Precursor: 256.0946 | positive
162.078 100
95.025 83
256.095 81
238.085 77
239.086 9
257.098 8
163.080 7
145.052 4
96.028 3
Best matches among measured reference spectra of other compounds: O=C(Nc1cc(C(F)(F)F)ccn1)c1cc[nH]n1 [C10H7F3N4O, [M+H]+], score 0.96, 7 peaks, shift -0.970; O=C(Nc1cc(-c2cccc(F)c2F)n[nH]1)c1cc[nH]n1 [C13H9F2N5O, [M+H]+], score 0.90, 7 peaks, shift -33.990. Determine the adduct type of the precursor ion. [M+H]+. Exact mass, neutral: 255.0869. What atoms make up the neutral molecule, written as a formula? C11H9N7O. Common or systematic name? N-[5-(1H-1,2,4-triazol-1-yl)pyridin-2-yl]-1H-pyrazole-3-carboxamide. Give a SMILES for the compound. O=C(Nc1ccc(-n2cncn2)cn1)c1cc[nH]n1. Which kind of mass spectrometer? Bruker timsTOF Pro 2. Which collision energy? 20 eV. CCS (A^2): 155.8.
